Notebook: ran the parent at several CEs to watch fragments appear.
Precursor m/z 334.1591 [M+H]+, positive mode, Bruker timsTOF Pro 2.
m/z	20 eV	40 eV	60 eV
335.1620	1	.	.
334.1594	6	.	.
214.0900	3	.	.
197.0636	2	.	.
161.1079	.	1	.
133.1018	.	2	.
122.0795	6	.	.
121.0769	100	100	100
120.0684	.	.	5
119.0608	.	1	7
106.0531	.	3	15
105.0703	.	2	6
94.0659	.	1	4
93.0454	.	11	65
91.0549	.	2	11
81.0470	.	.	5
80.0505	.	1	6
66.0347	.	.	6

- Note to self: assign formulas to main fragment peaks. 121.0769 C7H9N2+; 106.0531 C6H6N2+; 93.0454 C5H5N2+; 91.0549 C7H7+
- Elemental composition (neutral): C17H23N3O2S
- Structure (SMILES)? CCC(C)c1ccc(S(=O)(=O)NC(C)c2nccnc2C)cc1
- Identify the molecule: 4-(butan-2-yl)-N-[(1S)-1-(3-methylpyrazin-2-yl)ethyl]benzene-1-sulfonamide
